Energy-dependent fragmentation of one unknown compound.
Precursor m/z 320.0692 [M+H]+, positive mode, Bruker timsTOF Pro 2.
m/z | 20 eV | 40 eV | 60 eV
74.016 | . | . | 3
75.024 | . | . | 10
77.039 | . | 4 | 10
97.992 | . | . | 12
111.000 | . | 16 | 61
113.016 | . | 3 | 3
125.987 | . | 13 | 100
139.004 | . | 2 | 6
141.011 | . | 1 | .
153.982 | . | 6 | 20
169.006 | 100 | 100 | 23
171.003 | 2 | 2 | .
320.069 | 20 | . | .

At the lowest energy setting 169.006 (C8H6ClO2+) is the base peak; at the highest, 125.987 (C6H3ClO+) is.
Label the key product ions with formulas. 169.006 C8H6ClO2+; 153.982 C7H3ClO2+; 125.987 C6H3ClO+; 111.000 C6H4Cl+; 97.992 C5H3Cl+; 75.024 C6H3+
Identify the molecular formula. C16H14ClNO4
Suggested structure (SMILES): COC(=O)c1ccc(NC(=O)c2cc(Cl)ccc2OC)cc1
Chemical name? methyl 4-(5-chloro-2-methoxybenzamido)benzoate
